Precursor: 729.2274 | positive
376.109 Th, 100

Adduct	[2M+Na]+
Formula	C16H17F2N3O4
Instrument	Bruker timsTOF Pro 2
Collision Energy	20/40/60 eV combined
Ccs	260.5
